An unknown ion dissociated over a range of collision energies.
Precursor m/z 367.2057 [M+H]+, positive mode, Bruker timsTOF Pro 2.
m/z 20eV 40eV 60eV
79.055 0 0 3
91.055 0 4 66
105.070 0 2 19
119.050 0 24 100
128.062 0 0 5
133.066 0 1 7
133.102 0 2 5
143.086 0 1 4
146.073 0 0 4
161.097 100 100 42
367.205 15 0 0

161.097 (C11H13O+) rules the low-energy spectrum, and 119.050 (C8H7O+) rules the high-energy one.
Formula	C19H30N2O3S
Smiles	CC1(C)Cc2cccc(CNC3CCN(S(=O)(=O)CCC)CC3)c2O1
Name	N-[(2,2-dimethyl-2,3-dihydro-1-benzofuran-7-yl)methyl]-1-(propane-1-sulfonyl)piperidin-4-amine
